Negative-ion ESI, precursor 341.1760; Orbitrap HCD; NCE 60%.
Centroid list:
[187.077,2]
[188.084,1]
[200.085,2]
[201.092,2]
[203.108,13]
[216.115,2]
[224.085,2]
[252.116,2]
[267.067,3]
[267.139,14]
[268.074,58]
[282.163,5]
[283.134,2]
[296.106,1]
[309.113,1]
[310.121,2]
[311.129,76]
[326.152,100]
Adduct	[M-H]-
Precursor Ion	C21H25O4-
Fragments	326.152 C20H22O4-; 311.129 C19H19O4-; 268.074 C16H12O4-
Formula	C21H26O4
Rdbe	9
Groups	lactone; phenol; methoxy; benzene ring
Smiles	COc1c(C(C)C)cc(O)c2c1CCC1C3=C(CCC21C)C(=O)OC3
Name	Neotriptophenolide
